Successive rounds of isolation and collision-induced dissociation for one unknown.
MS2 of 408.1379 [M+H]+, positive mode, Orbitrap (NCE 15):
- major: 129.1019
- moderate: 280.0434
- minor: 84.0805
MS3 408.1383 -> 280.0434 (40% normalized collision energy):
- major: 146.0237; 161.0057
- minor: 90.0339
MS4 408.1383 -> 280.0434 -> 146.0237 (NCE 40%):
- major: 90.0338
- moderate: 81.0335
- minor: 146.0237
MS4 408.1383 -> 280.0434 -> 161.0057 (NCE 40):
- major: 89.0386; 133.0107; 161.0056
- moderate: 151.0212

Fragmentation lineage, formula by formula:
C22H22N3O3S+ -(C6H12N2O)-> C16H10NO2S+ -(C8H6S)-> C8H4NO2+
C22H22N3O3S+ -(C6H12N2O)-> C16H10NO2S+ -(C7H5NO)-> C9H5OS+
- Candidate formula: C22H21N3O3S
- What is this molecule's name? ANA-12
- SMILES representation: O=C(Nc1ccccc1C(=O)NC1CCCCNC1=O)c1cc2ccccc2s1
